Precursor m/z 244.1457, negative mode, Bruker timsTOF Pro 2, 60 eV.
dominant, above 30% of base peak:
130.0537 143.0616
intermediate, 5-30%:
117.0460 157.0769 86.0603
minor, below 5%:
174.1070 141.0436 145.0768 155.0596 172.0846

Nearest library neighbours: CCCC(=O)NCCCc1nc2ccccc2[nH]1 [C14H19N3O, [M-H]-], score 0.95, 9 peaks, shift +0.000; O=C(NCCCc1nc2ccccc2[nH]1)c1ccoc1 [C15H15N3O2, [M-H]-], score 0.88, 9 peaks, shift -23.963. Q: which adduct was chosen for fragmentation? [M-H]-. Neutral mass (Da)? 245.1528. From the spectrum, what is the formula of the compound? C14H19N3O. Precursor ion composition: C14H18N3O-. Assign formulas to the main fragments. 143.0616 C9H7N2-, 130.0537 C8H6N2-, 117.0460 C7H5N2-. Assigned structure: CC(C)C(=O)NCCCc1nc2ccccc2[nH]1.
